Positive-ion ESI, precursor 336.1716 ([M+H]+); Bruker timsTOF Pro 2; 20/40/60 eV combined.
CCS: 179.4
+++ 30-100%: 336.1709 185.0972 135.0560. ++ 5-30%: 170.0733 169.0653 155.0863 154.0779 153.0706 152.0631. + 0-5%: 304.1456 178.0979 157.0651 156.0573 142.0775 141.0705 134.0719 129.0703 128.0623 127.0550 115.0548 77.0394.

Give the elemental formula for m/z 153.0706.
C12H9+
Give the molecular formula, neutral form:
C20H21N3O2
What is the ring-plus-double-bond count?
12
Detected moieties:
amide; methoxy; benzene ring; pyrazole
Elucidated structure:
COc1ccc2ccccc2c1CCNC(=O)c1cc2n(n1)CCC2
